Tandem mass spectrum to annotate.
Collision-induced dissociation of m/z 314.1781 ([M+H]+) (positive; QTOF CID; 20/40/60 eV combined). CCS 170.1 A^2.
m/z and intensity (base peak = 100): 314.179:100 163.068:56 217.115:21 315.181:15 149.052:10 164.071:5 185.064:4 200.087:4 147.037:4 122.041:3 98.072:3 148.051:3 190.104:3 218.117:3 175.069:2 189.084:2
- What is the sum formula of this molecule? C17H20FN5
- Putative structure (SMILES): Cc1nc(C)n(CC2CCCN(c3cccc(F)c3C#N)C2)n1
